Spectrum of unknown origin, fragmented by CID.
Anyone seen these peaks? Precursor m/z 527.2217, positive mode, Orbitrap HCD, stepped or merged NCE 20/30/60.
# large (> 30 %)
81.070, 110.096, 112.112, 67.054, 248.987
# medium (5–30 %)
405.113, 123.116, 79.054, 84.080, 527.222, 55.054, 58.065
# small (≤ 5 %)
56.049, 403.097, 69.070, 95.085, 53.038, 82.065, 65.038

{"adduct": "[M]+", "formula": "C30H37Cl2N2O2+", "groups": "amide, quaternary ammonium, benzene ring, piperidine, aryl chloride", "smiles": "CC[N+]1(CC2=CCCCCCC2)CCC(NC(=O)C2c3cc(Cl)ccc3Oc3ccc(Cl)cc32)CC1"}
